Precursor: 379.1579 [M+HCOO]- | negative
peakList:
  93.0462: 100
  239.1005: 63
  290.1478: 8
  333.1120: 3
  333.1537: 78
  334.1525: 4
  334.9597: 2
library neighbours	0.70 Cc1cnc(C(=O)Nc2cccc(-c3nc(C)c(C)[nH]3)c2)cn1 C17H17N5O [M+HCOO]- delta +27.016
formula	C17H20F2N4O
smiles	CC(NC(=O)N1CCC(c2ccc(F)c(F)c2)CC1)c1cn[nH]c1
instrument	Bruker timsTOF Pro 2
collision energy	20 eV
ccs	262.0
